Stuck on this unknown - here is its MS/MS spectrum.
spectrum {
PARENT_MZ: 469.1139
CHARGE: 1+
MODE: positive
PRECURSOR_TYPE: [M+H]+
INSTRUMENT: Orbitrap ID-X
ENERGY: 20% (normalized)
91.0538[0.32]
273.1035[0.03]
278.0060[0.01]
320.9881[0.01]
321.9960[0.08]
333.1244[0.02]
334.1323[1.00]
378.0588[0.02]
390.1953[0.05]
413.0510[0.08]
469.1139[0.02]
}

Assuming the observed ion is [M+H]+, M is 469.1139 - 1.0073 = 468.1066 Da.
Elemental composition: C21H26BrFN2O4, +1.3 ppm, RDBE 9.
Main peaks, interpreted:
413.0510 C17H19BrFN2O4+, loss of butene (C4H8)
390.1953 C21H27FN2O4+, loss of a bromine radical (Br)
334.1323 C17H19FN2O4+, loss of C4H8Br
321.9960 C10H12BrFN2O4+, loss of C11H15
91.0538 C7H7+, loss of C14H20BrFN2O4; benzyl/tropylium
The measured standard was (R)-tert-butyl (4-((3-(benzyloxy)-2-hydroxypropyl)aMino)-5-broMo-2-fluorophenyl)carbaMate (C21H26BrFN2O4), SMILES CC(C)(C)OC(=O)Nc1cc(Br)c(NCC(O)COCc2ccccc2)cc1F.
Stereochemistry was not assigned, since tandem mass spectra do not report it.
